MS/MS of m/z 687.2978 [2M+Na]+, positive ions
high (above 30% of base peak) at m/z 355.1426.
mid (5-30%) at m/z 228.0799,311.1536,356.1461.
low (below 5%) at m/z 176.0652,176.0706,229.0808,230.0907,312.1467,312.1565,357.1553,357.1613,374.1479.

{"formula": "C18H21FN2O3", "smiles": "O=C(O)C1CCC(C(=O)N2CCc3ccc(F)cc3C2)N1C1CC1", "instrument": "Bruker timsTOF Pro 2", "collision_energy": "stepped 20/40/60 eV", "ccs": "252.4"}
